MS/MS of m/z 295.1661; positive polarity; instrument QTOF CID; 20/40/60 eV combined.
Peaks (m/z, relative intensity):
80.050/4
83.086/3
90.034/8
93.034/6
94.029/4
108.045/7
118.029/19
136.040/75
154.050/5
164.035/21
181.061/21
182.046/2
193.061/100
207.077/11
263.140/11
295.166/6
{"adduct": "[M+H]+", "neutral_losses": "CH4O (methanol) to 263.140", "formula": "C15H22N2O4", "groups": "carboxylic acid; amide; methoxy; pyridine", "smiles": "COC(CNC(=O)c1ccc(C(=O)O)c(C)n1)C(C)(C)C", "name": "6-[(2-methoxy-3,3-dimethylbutyl)carbamoyl]-2-methylpyridine-3-carboxylic acid"}
